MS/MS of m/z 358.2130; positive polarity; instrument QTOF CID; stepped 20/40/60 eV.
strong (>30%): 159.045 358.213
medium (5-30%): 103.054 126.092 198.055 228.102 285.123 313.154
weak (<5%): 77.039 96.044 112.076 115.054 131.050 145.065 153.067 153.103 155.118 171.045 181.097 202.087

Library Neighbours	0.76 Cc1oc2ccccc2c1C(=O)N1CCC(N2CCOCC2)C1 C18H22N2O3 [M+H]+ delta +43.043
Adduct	[M+H]+
Neutral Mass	357.2052
Formula	C20H27N3O3
Fragments	313.154 C18H21N2O3+; 228.102 C14H14NO2+; 159.045 C10H7O2+; 126.092 C7H12NO+; 103.054 C8H7+
Neutral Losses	C2H7N (dimethylamine or ethylamine) to 313.154
Groups	amide; tertiary amine; benzene ring; morpholine; pyrrolidine; furan
Name	dimethyl({2-[3-(morpholin-4-yl)pyrrolidine-1-carbonyl]-1-benzofuran-3-yl}methyl)amine
Smiles	C1CN(C2CCN(C(=O)c3oc4ccccc4c3CN(C)C)C2)CCO1
